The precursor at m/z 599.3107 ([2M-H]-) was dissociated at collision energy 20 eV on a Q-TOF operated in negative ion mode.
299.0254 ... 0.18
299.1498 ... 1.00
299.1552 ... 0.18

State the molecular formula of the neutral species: C16H20N4O2
Identify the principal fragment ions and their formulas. 299.1498 C16H19N4O2-
